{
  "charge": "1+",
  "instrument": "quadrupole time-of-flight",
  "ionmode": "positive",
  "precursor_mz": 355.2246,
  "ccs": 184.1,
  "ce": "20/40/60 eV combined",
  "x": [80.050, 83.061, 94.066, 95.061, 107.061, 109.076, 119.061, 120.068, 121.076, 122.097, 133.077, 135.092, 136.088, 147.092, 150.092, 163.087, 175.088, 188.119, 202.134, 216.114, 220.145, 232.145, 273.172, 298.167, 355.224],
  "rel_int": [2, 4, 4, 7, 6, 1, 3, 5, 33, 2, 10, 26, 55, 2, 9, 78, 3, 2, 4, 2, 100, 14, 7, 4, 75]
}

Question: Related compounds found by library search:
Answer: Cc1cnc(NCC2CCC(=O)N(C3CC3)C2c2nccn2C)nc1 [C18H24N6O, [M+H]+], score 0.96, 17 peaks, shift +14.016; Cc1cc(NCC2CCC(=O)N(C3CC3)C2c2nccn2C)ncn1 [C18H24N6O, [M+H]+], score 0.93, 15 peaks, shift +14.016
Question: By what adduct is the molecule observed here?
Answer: [M+H]+
Question: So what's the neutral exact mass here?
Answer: 354.2168
Question: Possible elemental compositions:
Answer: C19H26N6O (+1.5 ppm), C11H30N8O3S (+3.3 ppm), C13H28F2N6O3 (-5.0 ppm), C19H31FN2OS (+9.1 ppm); 35 CHNOPSFCl formulas within 10 ppm
Question: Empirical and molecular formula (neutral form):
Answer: C19H26N6O
Question: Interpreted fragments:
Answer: 220.145 C12H18N3O+; 163.087 C9H11N2O+; 136.088 C7H10N3+; 135.092 C8H11N2+; 121.076 C7H9N2+
Question: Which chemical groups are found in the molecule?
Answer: lactam, imidazole, pyrimidine
Question: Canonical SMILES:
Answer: Cc1cnc(NCC2CCC(=O)N(C3CC3)C2c2nccn2C)nc1C
